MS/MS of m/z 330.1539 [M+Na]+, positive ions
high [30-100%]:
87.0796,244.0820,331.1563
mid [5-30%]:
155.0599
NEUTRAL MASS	307.1644
FORMULA	C14H21N5O3
SMILES	CCC(C)(OC)c1noc(-c2cn(C3CCOCC3)nn2)n1
INSTRUMENT	Bruker timsTOF Pro 2
COLLISION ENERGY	20/40/60 eV combined
CCS	187.1
